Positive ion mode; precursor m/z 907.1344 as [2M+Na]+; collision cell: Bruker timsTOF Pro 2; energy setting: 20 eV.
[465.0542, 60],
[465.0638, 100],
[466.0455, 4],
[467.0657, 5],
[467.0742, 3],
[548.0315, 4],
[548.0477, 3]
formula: C18H14F4N4O3S
